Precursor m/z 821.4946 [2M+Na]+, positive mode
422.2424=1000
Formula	C23H33N3O3
Instrument	Bruker timsTOF Pro 2
Collision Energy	60 eV
Ccs	283.6
